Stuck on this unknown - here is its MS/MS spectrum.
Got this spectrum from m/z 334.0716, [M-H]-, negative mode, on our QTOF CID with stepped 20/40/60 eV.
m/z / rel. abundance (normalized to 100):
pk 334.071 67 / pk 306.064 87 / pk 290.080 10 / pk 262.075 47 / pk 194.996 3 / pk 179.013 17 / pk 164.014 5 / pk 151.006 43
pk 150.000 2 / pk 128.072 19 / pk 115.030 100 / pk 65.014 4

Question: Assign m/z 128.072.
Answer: C6H10NO2-
Question: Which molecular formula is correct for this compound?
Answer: C14H14ClN5O3
Question: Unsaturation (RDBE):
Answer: 10
Question: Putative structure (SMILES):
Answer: O=C(O)C1CCCN(C(=O)c2ccc(-n3cnnn3)cc2Cl)C1
